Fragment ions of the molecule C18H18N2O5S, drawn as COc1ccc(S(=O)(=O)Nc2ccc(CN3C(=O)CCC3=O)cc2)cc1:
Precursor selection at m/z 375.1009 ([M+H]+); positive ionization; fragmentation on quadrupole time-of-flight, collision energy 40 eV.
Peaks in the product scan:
77.0390 12% [C6H5+] / 106.0654 72% [C7H8N+] / 107.0498 20% [C7H7O+] / 123.0448 14% / 147.0559 8% [C8H7N2O+] / 147.0922 6% [C9H11N2+] / 148.0622 6% / 171.0116 18% [C7H7O3S+] / 175.0868 66% [C10H11N2O+] / 176.0943 27% [C10H12N2O+] / 204.0896 100% [C11H12N2O2+] / 276.0698 27% [C14H14NO3S+]
